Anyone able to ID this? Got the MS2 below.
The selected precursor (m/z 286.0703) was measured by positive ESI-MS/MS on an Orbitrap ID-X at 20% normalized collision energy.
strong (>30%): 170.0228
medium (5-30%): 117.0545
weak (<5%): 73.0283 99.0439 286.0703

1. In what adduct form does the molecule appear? [M+H]+
2. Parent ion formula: C10H13ClN5O3+
3. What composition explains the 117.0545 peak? C5H9O3+
4. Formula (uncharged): C10H12ClN5O3
5. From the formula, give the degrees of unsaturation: 7
6. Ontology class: Purine 2-deoxyribonucleosides
7. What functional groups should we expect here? alcohol, imidazole, pyrimidine, aryl chloride
8. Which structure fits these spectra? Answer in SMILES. Nc1nc(Cl)nc2c1ncn2C1CC(O)C(CO)O1
9. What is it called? Cladribine
